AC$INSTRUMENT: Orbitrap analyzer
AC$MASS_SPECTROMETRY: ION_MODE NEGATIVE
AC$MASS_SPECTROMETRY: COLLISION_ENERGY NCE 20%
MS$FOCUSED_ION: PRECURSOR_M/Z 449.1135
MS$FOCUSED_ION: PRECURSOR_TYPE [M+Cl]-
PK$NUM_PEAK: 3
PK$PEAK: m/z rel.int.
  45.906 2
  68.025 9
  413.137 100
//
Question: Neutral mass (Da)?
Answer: 414.1440
Question: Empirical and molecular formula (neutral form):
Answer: C22H18N6O3
Question: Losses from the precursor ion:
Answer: ClH (hydrogen chloride) to 413.137
Question: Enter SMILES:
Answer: Cc1noc2nc(-c3ccco3)cc(C(=O)NCc3ccccc3Cn3cncn3)c12
